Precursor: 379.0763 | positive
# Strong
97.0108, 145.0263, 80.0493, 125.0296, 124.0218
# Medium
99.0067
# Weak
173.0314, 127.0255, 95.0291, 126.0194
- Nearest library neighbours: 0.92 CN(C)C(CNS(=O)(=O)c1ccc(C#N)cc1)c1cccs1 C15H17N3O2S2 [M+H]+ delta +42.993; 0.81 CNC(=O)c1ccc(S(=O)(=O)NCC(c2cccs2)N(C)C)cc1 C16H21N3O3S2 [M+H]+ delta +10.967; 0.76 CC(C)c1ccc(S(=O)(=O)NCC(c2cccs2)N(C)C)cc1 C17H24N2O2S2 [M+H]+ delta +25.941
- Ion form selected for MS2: [M+H]+
- Computed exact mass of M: 378.0684
- Formula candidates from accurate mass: C15H17F3N2O2S2 (+1.8 ppm), C18H11FN6OS (-2.3 ppm), C15H20FO6PS (-3.2 ppm), C11H14N4O11 (+8.2 ppm), C26H9F3 (+9.0 ppm); 179 CHNOPSFCl formulas within 10 ppm
- Predicted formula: C15H17F3N2O2S2
- What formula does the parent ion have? C15H18F3N2O2S2+
- Assigned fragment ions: 125.0296 C6H7NS+; 124.0218 C6H6NS+; 97.0108 C5H5S+
- Degree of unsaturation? 7
- What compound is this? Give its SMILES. CN(C)C(CNS(=O)(=O)c1ccc(C(F)(F)F)cc1)c1cccs1
- Instrument: Bruker timsTOF Pro 2
- CE: 60 eV
- CCS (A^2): 182.7
